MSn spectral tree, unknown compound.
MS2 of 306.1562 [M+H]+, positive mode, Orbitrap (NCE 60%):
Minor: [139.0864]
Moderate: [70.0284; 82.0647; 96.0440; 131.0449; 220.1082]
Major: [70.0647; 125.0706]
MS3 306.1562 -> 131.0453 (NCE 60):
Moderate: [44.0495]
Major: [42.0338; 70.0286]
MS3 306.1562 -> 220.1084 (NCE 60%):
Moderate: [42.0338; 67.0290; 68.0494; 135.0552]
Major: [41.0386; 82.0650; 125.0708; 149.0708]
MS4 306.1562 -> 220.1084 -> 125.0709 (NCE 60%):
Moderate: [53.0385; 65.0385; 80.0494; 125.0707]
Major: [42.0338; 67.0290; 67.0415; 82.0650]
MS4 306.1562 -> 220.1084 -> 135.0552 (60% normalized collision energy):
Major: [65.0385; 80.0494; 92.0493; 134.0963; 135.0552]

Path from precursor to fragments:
C14H20N5O3+ -(C3H6N2O)-> C11H14N3O2+ -(C5H5NO)-> C6H9N2O+
C14H20N5O3+ -(C3H6N2O)-> C11H14N3O2+ -(C4H7NO)-> C7H7N2O+
Give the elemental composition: C14H19N5O3
Structure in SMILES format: Cc1cc(C)nc(OC2CCN(C(=O)N3CCNC3=O)C2)n1
